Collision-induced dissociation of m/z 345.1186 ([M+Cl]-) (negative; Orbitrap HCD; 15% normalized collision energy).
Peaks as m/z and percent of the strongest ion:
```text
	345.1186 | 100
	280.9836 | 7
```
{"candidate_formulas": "C16H20F2N2O2 (-0.3 ppm), C21H23Cl (+1.2 ppm), C9H17F3N8O (+4.7 ppm); 16 CHNOPSFCl formulas within 5 ppm", "formula": "C16H20F2N2O2", "groups": "urea; benzene ring", "smiles": "C1(NC(=O)NCc2ccc3c(c2)COC3)CCC(F)(F)CC1"}
